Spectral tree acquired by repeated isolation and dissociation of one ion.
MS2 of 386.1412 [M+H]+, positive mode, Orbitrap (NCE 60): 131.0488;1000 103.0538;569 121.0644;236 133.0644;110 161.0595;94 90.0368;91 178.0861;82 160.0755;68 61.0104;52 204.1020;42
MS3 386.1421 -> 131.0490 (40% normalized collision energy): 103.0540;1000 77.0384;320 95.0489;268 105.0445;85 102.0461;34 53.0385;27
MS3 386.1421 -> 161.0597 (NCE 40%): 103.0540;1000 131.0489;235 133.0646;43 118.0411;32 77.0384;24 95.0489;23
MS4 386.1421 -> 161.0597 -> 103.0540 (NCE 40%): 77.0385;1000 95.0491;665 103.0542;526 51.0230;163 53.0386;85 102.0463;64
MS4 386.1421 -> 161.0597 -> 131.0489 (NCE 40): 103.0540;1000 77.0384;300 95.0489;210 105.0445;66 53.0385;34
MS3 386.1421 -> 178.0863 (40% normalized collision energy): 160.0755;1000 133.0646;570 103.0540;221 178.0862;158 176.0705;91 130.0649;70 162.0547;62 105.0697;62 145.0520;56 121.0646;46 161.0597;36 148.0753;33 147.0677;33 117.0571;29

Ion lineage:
C21H24NO4S+ -(C12H17NO3S)-> C9H7O+
C21H24NO4S+ -(C11H15NO2S)-> C10H9O2+ -(C2H2O2)-> C8H7+
C21H24NO4S+ -(C11H15NO2S)-> C10H9O2+ -(CH2O)-> C9H7O+
C21H24NO4S+ -(C11H12O2S)-> C10H12NO2+
FORMULA	C21H23NO4S
SMILES	COc1ccccc1CC(=O)N1CCSC(c2ccc3c(c2)OCO3)CC1
